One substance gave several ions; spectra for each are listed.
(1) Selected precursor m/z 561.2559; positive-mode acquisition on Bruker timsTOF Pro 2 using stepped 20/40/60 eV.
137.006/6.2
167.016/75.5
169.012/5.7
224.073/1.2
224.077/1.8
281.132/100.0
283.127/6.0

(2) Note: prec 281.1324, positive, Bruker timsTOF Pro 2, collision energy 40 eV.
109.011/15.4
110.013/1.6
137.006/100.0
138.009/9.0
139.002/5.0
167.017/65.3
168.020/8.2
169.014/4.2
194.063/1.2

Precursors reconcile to 280.1243 from 561.2559 as [2M+H]+; 280.1251 from 281.1324 as [M+H]+.
Question: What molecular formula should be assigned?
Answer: C14H20N2O2S
Question: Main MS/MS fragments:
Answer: from the [2M+H]+ precursor, 281.132 C14H21N2O2S+; 167.016 C8H7O2S+; 137.006 C7H5OS+
Question: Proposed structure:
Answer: CC1CN(C(=O)c2cc3c(s2)CCOC3)CC(C)N1
